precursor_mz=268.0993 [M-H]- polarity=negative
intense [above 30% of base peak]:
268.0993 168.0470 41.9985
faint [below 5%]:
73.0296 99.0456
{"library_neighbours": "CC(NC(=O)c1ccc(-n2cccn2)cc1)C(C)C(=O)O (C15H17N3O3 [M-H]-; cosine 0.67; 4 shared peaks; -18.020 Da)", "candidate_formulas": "C13H16FNO4 (+0.9 ppm), C10H21Cl2N3O (+1.5 ppm), C11H18F3NOS (+1.7 ppm), C8H20ClN5OS (-4.2 ppm); 11 CHNOPSFCl formulas within 5 ppm", "formula": "C13H16FNO4", "instrument": "Orbitrap ID-X", "collision_energy": "NCE 20%"}
